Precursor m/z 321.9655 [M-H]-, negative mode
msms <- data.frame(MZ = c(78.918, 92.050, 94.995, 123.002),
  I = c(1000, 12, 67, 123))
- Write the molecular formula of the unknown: C12H10BrN3OS
- PRECURSOR_FORMULA: C12H9BrN3OS-
- Main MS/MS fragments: 94.995 C5H3S-, 78.918 Br-
- Diagnostic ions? 78.918 = bromide
- functional_groups: urea; benzene ring; thiophene; aryl bromide
- Proper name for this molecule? 5-bromo-2-thiophenecarbaldehyde N-phenylsemicarbazone
- Structure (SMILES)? N(N=Cc1ccc(Br)s1)C(=O)Nc1ccccc1
- Instrument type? Orbitrap ID-X
- Collision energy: NCE 60%
